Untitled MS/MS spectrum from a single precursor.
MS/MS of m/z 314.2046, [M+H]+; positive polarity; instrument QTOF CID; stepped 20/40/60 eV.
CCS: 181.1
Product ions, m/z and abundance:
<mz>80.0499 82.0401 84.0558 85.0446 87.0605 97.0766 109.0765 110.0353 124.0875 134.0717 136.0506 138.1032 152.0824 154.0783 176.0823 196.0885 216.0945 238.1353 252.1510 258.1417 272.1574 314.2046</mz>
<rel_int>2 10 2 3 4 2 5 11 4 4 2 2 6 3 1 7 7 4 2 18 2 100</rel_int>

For [M+H]+ the neutral molecule weighs 314.2046 - 1.0073 = 313.1973.
Q: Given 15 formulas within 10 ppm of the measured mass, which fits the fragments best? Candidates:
C11H23N9O2 -0.5 ppm, 49%
C16H25F2N3O +2.4 ppm, 99%
C19H24FN3 +6.1 ppm, 80%
C9H22F3N9 +7.3 ppm, 43%
The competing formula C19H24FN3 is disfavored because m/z 152.0824, explained by C16H25F2N3O as C7H10N3O+, is not a subformula ion of it.
C16H25F2N3O accounts for the largest share of fragment intensity and is selected (+2.4 ppm, RDBE 5).
Assigned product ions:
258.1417 C12H18F2N3O+, loss of butene (C4H8)
216.0945 C9H12F2N3O+, loss of C7H14
196.0885 C9H11FN3O+, loss of C7H15F
152.0824 C7H10N3O+, loss of C9H16F2
109.0765 C6H9N2+, loss of C10H17F2NO
Candidate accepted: CC(C)Cn1ncc(NC(=O)CC2CC(F)(F)C2)c1C(C)C, C16H25F2N3O.
